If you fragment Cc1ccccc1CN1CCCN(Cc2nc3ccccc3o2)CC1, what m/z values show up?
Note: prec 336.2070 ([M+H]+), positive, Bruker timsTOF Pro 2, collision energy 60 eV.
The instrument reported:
>30%:
105.0704 [C8H9+]
5-30%:
77.0393 [C6H5+]	79.0550 [C6H7+]	103.0549 [C8H7+]
<5%:
132.0452 [C8H6NO+]
Collision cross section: 179.8
